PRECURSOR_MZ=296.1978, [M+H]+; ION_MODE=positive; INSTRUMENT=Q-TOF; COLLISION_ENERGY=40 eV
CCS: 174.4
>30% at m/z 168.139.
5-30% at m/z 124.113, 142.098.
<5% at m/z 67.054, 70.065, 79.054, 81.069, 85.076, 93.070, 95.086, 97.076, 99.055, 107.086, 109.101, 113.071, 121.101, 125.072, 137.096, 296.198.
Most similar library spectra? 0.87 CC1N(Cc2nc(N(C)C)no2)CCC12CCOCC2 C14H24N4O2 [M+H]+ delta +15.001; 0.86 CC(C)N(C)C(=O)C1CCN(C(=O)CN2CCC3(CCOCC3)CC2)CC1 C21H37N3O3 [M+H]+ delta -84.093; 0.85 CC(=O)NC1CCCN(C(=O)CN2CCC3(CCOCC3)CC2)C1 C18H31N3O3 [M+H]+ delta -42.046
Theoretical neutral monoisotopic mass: 295.1896
Which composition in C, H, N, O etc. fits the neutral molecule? C15H25N3O3
Note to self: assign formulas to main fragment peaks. 168.139 C10H18NO+, 142.098 C6H12N3O+, 124.113 C8H14N+
Resolved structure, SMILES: CC1N(CC(=O)N2CCNC(=O)C2)CCC12CCOCC2
